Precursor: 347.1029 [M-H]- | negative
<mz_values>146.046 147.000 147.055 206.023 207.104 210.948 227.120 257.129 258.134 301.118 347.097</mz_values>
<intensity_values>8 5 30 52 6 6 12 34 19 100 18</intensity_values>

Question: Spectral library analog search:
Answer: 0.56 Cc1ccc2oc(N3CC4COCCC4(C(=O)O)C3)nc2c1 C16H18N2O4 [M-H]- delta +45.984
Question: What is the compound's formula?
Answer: C15H16F4N2O3
Question: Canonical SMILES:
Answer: O=C(NCCC(=O)N1CCOCC1)c1ccc(F)c(C(F)(F)F)c1
Question: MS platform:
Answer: Bruker timsTOF Pro 2
Question: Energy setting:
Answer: stepped 20/40/60 eV
Question: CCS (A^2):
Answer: 196.6
